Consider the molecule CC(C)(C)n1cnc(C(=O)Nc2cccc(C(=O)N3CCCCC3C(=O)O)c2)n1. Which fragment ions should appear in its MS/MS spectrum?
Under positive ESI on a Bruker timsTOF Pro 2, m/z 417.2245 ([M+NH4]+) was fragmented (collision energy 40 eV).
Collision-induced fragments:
> [84.082, 4] [C5H10N+]
> [146.024, 26] [C8H4NO2+]
> [187.060, 9] [C9H7N4O+]
> [215.057, 100] [C10H7N4O2+]
> [271.119, 99] [C14H15N4O2+]
> [298.131, 8] [C15H16N5O2+]
> [344.135, 4] [C16H18N5O4+]
CCS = 214.5
